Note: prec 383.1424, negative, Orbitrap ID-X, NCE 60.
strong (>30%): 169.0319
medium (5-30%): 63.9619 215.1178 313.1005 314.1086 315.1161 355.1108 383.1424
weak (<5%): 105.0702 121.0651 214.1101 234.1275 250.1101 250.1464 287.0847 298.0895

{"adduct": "[M-H]-", "formula": "C21H24N2O3S", "smiles": "Cc1ccc(S(=O)(=O)Nc2ccc3c(c2)CCCN3C(=O)C2CC2)cc1C"}
